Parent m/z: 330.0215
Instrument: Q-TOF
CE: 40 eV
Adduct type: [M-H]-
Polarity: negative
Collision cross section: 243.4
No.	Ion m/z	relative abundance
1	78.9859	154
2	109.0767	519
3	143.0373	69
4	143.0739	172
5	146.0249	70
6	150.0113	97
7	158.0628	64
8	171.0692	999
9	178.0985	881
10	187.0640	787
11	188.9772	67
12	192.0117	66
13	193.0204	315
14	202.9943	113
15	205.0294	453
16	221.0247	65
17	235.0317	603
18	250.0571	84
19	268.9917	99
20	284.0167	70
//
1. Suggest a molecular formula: C13H14ClNO5S
2. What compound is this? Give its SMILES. CS(=O)(=O)c1ccc(Cl)c(C(=O)N(CC(=O)O)C2CC2)c1
